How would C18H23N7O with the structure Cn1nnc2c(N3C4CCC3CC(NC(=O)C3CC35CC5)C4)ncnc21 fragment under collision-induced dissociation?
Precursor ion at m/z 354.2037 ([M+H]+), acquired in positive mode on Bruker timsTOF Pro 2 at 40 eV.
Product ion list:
151.074 100
215.113 71
243.136 70
123.067 40
93.071 32
108.047 28
163.073 27
91.055 20
187.099 16
173.083 16
189.114 14
